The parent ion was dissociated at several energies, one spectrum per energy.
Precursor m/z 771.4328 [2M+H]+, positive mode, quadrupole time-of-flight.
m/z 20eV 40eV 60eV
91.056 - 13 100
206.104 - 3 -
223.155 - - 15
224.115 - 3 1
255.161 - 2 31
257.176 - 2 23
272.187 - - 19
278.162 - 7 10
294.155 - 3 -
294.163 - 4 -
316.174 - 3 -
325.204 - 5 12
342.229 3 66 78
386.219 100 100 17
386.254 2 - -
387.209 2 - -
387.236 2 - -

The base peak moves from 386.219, C20H28N5O3+, at the lowest energy to 91.056, C7H7+, at the highest.
Top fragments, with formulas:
386.219 C20H28N5O3+; 342.229 C19H28N5O+; 278.162 C13H20N5O2+; 272.187 C15H22N5+; 257.176 C15H21N4+; 255.161 C15H19N4+; 223.155 C11H19N4O+; 91.056 C7H7+
What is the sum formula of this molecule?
C20H27N5O3
Suggested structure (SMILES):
CCCC(=O)N1CCC(c2n[nH]c(CNC(=O)OCc3ccccc3)n2)CC1
Assigned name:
benzyl N-{[3-(1-butanoylpiperidin-4-yl)-1H-1,2,4-triazol-5-yl]methyl}carbamate
